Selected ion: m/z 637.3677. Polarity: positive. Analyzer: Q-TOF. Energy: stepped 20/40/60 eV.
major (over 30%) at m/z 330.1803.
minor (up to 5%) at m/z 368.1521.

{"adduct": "[2M+Na]+", "formula": "C16H25N3O3"}
